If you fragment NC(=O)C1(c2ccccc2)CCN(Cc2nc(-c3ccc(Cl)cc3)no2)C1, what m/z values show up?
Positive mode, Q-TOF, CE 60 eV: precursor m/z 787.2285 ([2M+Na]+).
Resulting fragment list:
146.0973 39 C10H12N+
203.1181 999 C12H15N2O+
225.0906 25
225.1020 193
226.1005 59
Collision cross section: 271.6
